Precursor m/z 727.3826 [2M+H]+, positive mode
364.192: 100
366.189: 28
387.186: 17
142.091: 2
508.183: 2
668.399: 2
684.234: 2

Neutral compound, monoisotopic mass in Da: 363.1868
Chemical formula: C20H29NO3S
What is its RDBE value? 7
Instrument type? Bruker timsTOF Pro 2
CE: 20 eV
CCS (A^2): 251.7
